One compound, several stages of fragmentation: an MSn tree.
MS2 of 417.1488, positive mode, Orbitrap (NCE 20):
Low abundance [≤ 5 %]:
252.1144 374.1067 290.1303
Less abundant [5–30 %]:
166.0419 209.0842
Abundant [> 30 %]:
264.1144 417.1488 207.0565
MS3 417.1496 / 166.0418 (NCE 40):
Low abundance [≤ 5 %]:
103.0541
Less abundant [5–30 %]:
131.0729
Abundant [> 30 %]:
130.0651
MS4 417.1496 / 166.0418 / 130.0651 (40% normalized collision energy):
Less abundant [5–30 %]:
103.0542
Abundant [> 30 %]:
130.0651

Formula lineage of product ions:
C21H23ClFN4O2+, minus C12H14FN3O2 gives C9H9ClN+, minus ClH gives C9H8N+
{"adduct": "[M+H]+", "formula": "C21H22ClFN4O2", "smiles": "O=C(c1cc(N2CCNC2=O)ccc1F)N1CCCN(c2ccccc2Cl)CC1"}
